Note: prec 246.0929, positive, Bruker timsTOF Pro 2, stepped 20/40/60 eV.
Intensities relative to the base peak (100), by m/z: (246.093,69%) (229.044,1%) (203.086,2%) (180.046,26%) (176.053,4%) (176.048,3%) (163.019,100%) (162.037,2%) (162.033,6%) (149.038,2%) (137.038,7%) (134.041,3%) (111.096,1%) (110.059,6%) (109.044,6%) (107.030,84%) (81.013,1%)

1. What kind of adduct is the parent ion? [M+H-CH3OH]+
2. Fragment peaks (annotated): 180.046 C9H7FNO2+, 176.053 C10H7FNO+, 176.048 C13H6N+, 163.019 C9H4FO2+, 110.059 C6H8NO+, 109.044 C7H6F+, 107.030 C7H4F+
3. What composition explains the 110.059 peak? C6H8NO+
4. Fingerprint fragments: 109.044 = fluorobenzyl
5. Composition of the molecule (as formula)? C15H16FNO3
6. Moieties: amide, methoxy, benzene ring, furan, aryl fluoride
7. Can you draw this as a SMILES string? COCC(NC(=O)c1cc2cc(F)ccc2o1)C1CC1
